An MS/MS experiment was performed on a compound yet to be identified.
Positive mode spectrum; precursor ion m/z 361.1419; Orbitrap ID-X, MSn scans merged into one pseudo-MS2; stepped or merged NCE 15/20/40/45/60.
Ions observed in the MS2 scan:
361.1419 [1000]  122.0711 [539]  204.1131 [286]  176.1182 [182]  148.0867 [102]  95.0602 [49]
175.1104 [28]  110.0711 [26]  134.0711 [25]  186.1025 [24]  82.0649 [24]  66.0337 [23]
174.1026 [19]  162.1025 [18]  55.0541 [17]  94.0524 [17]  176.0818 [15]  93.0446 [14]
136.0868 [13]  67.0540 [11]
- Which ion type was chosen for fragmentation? [M+H]+
- Give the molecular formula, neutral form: C18H21ClN4O2
- Output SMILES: C1CN(c2ccc(C)nn2)CCC1C(=O)Nc1cc(Cl)ccc1OC
